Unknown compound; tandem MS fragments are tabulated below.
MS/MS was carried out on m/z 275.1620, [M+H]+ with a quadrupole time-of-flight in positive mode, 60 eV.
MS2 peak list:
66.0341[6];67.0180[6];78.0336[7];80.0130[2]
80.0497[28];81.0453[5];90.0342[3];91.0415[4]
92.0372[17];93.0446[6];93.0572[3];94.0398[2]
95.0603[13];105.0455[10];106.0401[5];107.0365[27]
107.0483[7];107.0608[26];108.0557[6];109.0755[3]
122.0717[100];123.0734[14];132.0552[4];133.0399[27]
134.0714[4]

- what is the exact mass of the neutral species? 274.1542
- State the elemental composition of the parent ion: C13H19N6O+
- Peak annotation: 107.0365 C4H3N4+, 81.0453 C4H5N2+, 80.0497 C5H6N+, 78.0336 C5H4N+, 66.0341 C4H4N+
- Annotate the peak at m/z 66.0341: C4H4N+
- Name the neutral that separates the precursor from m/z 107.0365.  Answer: C9H16N2O
- Which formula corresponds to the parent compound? C13H18N6O
- DBE: 8
- Detected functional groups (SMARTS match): amide, pyrazole
- Deduced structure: Cc1c(C(=O)NC2CC2(C)C)nnn1-c1cnn(C)c1
- Best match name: N-[(1S)-2,2-dimethylcyclopropyl]-5-methyl-1-(1-methyl-1H-pyrazol-4-yl)-1H-1,2,3-triazole-4-carboxamide
